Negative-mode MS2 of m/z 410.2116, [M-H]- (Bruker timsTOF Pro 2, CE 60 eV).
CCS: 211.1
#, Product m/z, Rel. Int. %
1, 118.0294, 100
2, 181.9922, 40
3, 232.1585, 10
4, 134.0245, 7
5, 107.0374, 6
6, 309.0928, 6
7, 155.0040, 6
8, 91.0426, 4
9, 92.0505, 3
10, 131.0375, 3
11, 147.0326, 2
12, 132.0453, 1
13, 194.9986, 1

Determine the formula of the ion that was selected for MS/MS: C20H32N3O4S-. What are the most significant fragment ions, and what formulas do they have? 309.0928 C14H17N2O4S-; 181.9922 C7H4NO3S-; 155.0040 C6H5NO2S-; 118.0294 C7H4NO-; 91.0426 C6H5N-. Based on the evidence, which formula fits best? C20H33N3O4S. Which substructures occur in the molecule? amide, tertiary amine, sulfonamide, benzene ring, morpholine. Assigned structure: CCCN(CCC)CC(=O)Nc1ccc(S(=O)(=O)N2CC(C)OC(C)C2)cc1.
